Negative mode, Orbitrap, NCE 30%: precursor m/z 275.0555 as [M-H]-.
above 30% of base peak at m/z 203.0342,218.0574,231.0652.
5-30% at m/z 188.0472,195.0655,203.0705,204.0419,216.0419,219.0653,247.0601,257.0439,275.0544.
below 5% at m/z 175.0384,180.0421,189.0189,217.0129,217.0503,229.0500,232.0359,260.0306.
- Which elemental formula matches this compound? C14H12O6
- Fragmentation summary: 231.0652 C13H11O4-; 218.0574 C12H10O4-; 204.0419 C11H8O4-; 203.0705 C12H11O3-; 203.0342 C11H7O4-
- 2D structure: COc1cc(O)c2c(c1)C1(OC2=O)C(C)=CC(=O)C1O
- Name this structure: Talaroflavone
- Which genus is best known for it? Alternaria
